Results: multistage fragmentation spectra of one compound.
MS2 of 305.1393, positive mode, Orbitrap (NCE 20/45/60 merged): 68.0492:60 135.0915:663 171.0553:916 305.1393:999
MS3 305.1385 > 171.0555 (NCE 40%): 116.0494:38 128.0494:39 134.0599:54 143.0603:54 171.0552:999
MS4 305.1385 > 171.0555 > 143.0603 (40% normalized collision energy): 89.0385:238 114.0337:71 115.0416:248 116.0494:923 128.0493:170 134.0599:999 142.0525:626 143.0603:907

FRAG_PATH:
C18H17N4O+ -(C8H10N2)-> C10H7N2O+ -(CO)-> C9H7N2+
adduct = [M+H]+
formula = C18H16N4O
smiles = Cc1cc(C(=O)Nc2cccc3ncccc23)nc(C2CC2)n1
